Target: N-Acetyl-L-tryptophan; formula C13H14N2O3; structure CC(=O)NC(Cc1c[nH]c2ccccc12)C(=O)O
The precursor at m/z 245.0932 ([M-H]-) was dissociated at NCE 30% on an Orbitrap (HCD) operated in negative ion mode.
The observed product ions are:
58.0294 31
70.0294 16
72.0088 4
72.0450 10
74.0243 100
98.0244 27
116.0349 22
116.0502 28
130.0656 6
142.0659 8
159.0925 11
186.0560 4
201.1029 8
203.0822 71
245.0926 7
